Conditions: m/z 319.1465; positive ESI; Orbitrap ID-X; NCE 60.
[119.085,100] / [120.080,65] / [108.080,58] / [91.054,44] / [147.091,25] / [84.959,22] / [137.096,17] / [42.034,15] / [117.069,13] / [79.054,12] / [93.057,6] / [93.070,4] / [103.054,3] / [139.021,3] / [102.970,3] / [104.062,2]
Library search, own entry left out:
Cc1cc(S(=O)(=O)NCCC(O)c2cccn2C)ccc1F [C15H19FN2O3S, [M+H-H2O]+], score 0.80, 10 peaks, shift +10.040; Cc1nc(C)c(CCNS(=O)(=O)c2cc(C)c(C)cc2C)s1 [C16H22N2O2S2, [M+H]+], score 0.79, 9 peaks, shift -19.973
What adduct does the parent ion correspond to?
[M+H-H2O]+
Calc. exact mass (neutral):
336.1508
Possible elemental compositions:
C15H26FO5P (-1.2 ppm), C16H26ClFO4 (-1.7 ppm), C17H24N2O3S (-2.9 ppm), C17H21FN2O4 (+3.7 ppm); 27 CHNOPSFCl formulas within 5 ppm
Molecular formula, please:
C17H24N2O3S
Assign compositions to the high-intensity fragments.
120.080 C8H10N+; 119.085 C9H11+; 108.080 C7H10N+
RDB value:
7
Structure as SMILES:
Cc1cc(C)c(S(=O)(=O)NCCC(O)c2cccn2C)cc1C
